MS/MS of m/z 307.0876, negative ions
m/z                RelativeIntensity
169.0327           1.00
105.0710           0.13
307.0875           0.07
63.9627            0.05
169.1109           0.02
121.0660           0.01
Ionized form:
[M-H]-
Possible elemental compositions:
C13H16N4O3S (+1.8 ppm), C9H15F2N6O2P (-4.4 ppm), C14H9FN8 (+4.7 ppm), C12H19Cl2FN4 (-7.2 ppm), C7H16ClF3N6O2 (-8.6 ppm); 56 CHNOPSFCl formulas within 10 ppm
Based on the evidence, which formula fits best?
C13H16N4O3S
Best-matching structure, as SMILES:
Cc1ccc(C)c(S(=O)(=O)Nc2c(C(N)=O)n[nH]c2C)c1
Identified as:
4-(2,5-dimethylbenzenesulfonamido)-5-methyl-1H-pyrazole-3-carboxamide
MS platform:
Bruker timsTOF Pro 2
Which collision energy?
stepped 20/40/60 eV
Collision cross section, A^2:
166.0
